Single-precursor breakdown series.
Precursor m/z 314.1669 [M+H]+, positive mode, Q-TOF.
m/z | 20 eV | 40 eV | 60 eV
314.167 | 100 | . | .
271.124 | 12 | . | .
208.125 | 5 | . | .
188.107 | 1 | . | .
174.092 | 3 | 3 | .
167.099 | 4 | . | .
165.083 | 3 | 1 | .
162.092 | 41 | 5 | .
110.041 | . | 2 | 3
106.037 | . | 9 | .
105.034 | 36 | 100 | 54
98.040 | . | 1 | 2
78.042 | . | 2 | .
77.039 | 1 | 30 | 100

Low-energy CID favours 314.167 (C18H21FN3O+), whereas high-energy CID favours 77.039 (C6H5+).
{"formula": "C18H20FN3O", "smiles": "c1ccccc1C(=O)N1CCCN(Cc2ccncc2F)CC1", "name": "1-benzoyl-4-[(3-fluoropyridin-4-yl)methyl]-1,4-diazepane"}
